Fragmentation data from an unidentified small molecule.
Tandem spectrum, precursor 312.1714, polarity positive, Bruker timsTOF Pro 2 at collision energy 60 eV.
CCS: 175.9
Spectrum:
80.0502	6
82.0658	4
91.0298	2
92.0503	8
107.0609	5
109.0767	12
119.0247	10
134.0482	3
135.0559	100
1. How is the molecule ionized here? [M+H]+
2. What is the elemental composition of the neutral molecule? C18H21N3O2
3. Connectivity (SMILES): C1COC(c2ccccc2)C1CNC(=O)Nc1ccc(C)nc1
4. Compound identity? 1-(6-methylpyridin-3-yl)-3-{[(2S,3R)-2-phenyloxolan-3-yl]methyl}urea
